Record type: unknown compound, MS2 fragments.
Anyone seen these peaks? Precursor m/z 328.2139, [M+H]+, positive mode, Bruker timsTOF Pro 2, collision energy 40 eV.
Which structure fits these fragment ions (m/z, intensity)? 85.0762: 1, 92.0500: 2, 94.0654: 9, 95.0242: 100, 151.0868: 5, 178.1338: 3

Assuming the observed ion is [M+H]+, M is 328.2139 - 1.0073 = 327.2066 Da.
Candidate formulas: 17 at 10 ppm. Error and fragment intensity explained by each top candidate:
C15H26FN5O2 -1.3 ppm, 100%
C18H25N5O +2.2 ppm, 100%
C16H30N3O2P -2.9 ppm, 100%
Fragment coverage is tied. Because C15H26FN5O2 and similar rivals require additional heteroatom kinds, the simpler C18H25N5O is chosen (+2.2 ppm; RDBE 9).
Interpretation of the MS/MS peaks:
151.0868 C8H11N2O+, loss of C10H15N3
95.0242 C4H3N2O+, loss of C14H23N3
94.0654 C6H8N+, loss of C12H18N4O
Cleaved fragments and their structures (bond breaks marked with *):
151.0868 *C(=O)c1cnn(C(C)(C)C)c1
95.0242 *C(=O)c1cnn(*)c1
94.0654 *Cc1cccnc1
Taken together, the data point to CC(C)(C)n1cc(C(=O)N2CCN(Cc3cccnc3)CC2)cn1 (C18H25N5O).
